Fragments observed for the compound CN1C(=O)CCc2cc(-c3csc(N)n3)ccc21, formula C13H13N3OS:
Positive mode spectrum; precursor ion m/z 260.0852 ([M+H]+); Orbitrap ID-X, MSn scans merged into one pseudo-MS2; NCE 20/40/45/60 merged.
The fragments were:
(260.0851, 100),
(174.0913, 12),
(233.0742, 12),
(162.0370, 11),
(176.0528, 10),
(201.1020, 9),
(146.0963, 8),
(55.0176, 8),
(134.0183, 6),
(163.0449, 4),
(130.0650, 4),
(142.0649, 4),
(218.0637, 4),
(89.0385, 3),
(164.0526, 3),
(204.0588, 3),
(190.0318, 3),
(147.0262, 3),
(148.0340, 3),
(192.0476, 3)
